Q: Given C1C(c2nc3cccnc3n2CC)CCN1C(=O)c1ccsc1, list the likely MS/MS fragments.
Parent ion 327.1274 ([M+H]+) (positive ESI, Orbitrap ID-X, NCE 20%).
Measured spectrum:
110.989 | 7
202.068 | 15
327.127 | 100
